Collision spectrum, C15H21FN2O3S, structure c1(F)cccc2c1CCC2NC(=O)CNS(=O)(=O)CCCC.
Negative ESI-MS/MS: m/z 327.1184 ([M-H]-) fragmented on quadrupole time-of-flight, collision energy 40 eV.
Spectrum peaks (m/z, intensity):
- tall (30-100%): 73.041 133.046 207.095
- medium (5-30%): 63.963 79.981 95.031 121.033 136.043
- short (0-5%): 78.974 130.067
CCS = 181.1
